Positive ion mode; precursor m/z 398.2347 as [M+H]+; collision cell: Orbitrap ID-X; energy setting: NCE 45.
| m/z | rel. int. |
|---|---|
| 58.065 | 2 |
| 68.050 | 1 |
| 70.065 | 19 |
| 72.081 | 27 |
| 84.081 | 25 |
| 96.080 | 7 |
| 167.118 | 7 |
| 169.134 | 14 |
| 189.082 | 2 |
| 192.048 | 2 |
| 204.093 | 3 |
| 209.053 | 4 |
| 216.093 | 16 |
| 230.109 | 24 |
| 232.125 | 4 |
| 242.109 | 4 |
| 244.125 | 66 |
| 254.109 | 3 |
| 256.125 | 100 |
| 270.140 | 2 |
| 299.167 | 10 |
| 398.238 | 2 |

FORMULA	C22H28FN5O
SMILES	O=C(CN1CCCN(c2ccnc(Cc3ccc(F)cc3)n2)CC1)N1CCCC1
